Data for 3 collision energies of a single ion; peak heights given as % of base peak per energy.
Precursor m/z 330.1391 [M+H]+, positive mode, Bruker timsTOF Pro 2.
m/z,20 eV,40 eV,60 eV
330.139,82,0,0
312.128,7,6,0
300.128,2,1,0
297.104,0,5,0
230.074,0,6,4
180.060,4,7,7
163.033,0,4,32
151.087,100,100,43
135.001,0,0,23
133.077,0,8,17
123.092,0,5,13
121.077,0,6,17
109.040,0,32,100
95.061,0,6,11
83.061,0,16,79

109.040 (C5H5N2O+) becomes the base peak at high energy, while 151.087 (C8H11N2O+) holds that role at low energy.
Q: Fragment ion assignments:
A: 163.033 C8H7N2S+; 151.087 C8H11N2O+; 135.001 C6H3N2S+; 133.077 C8H9N2+; 123.092 C7H11N2+; 121.077 C7H9N2+; 109.040 C5H5N2O+; 95.061 C5H7N2+
Q: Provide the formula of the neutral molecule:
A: C16H19N5OS
Q: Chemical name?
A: 2-ethyl-N-[(2S,3S)-2-(1-methyl-1H-imidazol-2-yl)oxolan-3-yl]thieno[2,3-d]pyrimidin-4-amine
Q: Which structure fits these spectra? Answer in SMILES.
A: CCc1nc(NC2CCOC2c2nccn2C)c2ccsc2n1
